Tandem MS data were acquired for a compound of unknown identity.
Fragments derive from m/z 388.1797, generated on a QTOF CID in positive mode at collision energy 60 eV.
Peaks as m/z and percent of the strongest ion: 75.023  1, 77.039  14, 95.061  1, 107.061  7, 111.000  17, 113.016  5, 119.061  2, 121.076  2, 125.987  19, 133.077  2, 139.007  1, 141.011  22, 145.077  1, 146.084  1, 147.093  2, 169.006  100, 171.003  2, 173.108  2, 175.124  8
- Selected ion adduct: [M+H]+
- Elemental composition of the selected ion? C21H27ClN3O2+
- Peak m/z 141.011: C7H6ClO+
- Fragment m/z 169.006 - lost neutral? C13H21N3
- Are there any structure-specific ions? 77.039 = phenyl
- What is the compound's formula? C21H26ClN3O2
- Double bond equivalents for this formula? 10
- Please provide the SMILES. c1ccnc(N2CCC(CN(CC)C(=O)c3ccc(OC)c(Cl)c3)CC2)c1
